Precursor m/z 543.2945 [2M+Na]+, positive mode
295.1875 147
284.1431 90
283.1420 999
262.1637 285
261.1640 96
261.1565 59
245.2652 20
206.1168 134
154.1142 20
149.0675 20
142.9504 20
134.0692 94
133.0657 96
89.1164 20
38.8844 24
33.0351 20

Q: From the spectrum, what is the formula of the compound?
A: C15H20N2O2
Q: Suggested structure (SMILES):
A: Cc1cccc(C(=O)N2CCC(CC(N)=O)C2)c1C
Q: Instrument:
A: Bruker timsTOF Pro 2
Q: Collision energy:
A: 40 eV
Q: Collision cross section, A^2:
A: 228.1
